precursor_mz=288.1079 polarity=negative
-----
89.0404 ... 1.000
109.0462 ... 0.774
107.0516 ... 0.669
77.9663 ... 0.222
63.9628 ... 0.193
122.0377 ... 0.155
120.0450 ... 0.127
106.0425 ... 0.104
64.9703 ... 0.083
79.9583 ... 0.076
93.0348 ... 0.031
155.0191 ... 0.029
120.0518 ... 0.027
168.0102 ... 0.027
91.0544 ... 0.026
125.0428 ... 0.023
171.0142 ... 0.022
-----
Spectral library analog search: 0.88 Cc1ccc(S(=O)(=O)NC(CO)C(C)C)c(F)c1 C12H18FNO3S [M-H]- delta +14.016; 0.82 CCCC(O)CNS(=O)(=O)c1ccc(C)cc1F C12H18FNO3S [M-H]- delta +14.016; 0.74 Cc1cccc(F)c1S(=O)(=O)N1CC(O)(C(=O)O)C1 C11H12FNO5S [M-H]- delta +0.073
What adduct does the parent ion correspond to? [M-H]-
Based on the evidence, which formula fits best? C13H20FNO3S
Can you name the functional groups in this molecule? alcohol; sulfonamide; benzene ring; aryl fluoride
What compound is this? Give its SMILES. C(C)(C)(C)C(CO)NS(=O)(=O)c1cccc(C)c1F
Instrument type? Bruker timsTOF Pro 2
Which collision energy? 60 eV
CCS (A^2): 160.8
